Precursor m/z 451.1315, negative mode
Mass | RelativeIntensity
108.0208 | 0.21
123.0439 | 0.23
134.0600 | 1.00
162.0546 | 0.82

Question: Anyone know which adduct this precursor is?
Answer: [M+HCOO]-
Question: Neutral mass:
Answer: 406.1351
Question: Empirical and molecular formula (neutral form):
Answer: C23H22N2O3S
Question: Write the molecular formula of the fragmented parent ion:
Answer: C24H23N2O5S-
Question: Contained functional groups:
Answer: amide; methoxy; benzene ring; indole; thiophene
Question: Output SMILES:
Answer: c1[nH]c2ccccc2c1C(c1cccs1)N(C)C(=O)COc1ccccc1OC
Question: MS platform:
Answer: Orbitrap ID-X
Question: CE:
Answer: stepped or merged NCE 15/20/60
